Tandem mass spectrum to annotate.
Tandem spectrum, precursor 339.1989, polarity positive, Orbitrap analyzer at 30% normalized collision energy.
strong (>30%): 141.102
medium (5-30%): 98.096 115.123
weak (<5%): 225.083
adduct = [M+H]+
neutral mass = 338.1918
precursor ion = C17H25F2N4O+
fragments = 225.083 C11H11F2N2O+, 141.102 C7H13N2O+, 115.123 C6H15N2+, 98.096 C6H12N+
formula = C17H24F2N4O
rdbe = 7
groups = tertiary amine, aniline nitrogen, urea, benzene ring, pyrrolidine, aryl fluoride
smiles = CN1CCCC1CNC(=O)NC1CCN(c2ccc(F)cc2F)C1
